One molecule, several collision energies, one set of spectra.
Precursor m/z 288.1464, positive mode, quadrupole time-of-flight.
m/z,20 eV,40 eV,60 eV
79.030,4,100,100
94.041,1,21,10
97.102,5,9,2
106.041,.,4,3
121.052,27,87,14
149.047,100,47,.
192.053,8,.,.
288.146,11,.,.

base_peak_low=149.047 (C6H5N4O+); base_peak_high=79.030 (C4H3N2+)
adduct	[M+H]+
fragments	149.047 C6H5N4O+; 121.052 C5H5N4+; 79.030 C4H3N2+
formula	C14H17N5O2
smiles	CC1(CNC(=O)c2nc(-c3cnccn3)no2)CCCC1
name	N-[(1-methylcyclopentyl)methyl]-3-(pyrazin-2-yl)-1,2,4-oxadiazole-5-carboxamide
